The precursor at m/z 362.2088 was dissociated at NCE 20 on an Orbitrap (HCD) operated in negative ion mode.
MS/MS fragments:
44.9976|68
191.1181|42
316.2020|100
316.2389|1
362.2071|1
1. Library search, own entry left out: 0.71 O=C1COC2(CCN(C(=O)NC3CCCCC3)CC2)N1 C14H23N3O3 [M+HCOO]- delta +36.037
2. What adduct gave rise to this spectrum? [M+HCOO]-
3. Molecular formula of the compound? C18H27N3O2
4. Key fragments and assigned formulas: 316.2020 C18H26N3O2-, 191.1181 C11H15N2O-
5. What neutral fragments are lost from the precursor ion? CH2O2 (formic acid from the adduct) to 316.2020
6. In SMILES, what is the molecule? CCCCNC(=O)c1cccc(NC(=O)NC2CCCCC2)c1
